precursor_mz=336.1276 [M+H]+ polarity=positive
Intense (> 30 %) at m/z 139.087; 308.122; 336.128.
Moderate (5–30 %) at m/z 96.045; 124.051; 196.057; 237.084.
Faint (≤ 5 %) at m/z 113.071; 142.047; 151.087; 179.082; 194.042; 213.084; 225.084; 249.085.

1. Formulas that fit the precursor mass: C15H15F2N5O2 (+2.8 ppm), C11H23F2NO6S (-3.3 ppm), C11H22N5O3PS (+6.6 ppm), C10H15F6N5O (+6.7 ppm); 58 CHNOPSFCl formulas within 10 ppm
2. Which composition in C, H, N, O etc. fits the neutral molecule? C15H15F2N5O2
3. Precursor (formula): C15H16F2N5O2+
4. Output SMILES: Cn1nncc1CC(=O)NC1CCN(c2c(F)cccc2F)C1=O
5. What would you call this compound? N-[1-(2,6-difluorophenyl)-2-oxopyrrolidin-3-yl]-2-(1-methyl-1H-1,2,3-triazol-5-yl)acetamide
6. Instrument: Bruker timsTOF Pro 2
7. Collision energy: 20 eV
8. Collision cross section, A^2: 176.9
